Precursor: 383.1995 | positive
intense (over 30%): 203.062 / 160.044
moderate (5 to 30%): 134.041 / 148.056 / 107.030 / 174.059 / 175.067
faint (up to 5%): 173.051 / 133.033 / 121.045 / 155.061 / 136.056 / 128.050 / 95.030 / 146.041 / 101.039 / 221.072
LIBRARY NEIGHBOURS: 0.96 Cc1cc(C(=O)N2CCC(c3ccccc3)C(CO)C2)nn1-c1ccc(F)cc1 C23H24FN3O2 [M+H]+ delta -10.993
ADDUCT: [M+H]+
NEUTRAL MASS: 382.1917
CANDIDATE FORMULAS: C12H25ClF2N10 (+0.5 ppm), C20H23FN6O (+1.3 ppm), C16H32Cl2N4O2 (+5.2 ppm); 70 CHNOPSFCl formulas within 10 ppm
FORMULA: C20H23FN6O
FRAGMENTS: 203.062 C11H8FN2O+; 175.067 C10H8FN2+; 174.059 C10H7FN2+; 173.051 C10H6FN2+; 160.044 C9H5FN2+
SMILES: CCc1nc(C2CCN(C(=O)c3cc(C)n(-c4ccc(F)cc4)n3)CC2)n[nH]1
NAME: 4-(5-ethyl-1H-1,2,4-triazol-3-yl)-1-[1-(4-fluorophenyl)-5-methyl-1H-pyrazole-3-carbonyl]piperidine
INSTRUMENT: Bruker timsTOF Pro 2
COLLISION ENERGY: 60 eV
CCS: 189.9
